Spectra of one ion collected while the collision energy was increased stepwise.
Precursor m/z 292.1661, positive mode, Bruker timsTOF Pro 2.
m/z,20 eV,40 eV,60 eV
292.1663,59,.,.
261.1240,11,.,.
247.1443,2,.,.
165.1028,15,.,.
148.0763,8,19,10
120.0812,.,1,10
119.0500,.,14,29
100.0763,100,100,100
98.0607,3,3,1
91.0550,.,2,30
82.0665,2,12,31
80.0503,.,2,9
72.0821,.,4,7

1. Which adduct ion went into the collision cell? [M+H]+
2. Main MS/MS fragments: 261.1240 C14H17N2O3+; 165.1028 C9H13N2O+; 148.0763 C9H10NO+; 120.0812 C8H10N+; 119.0500 C8H7O+; 100.0763 C5H10NO+; 91.0550 C7H7+; 82.0665 C5H8N+
3. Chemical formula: C15H21N3O3
4. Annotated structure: C1COC(C)C(C(=O)NCc2cccc(C(=O)NC)c2)N1
5. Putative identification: (2R,3S)-2-methyl-N-{[3-(methylcarbamoyl)phenyl]methyl}morpholine-3-carboxamide
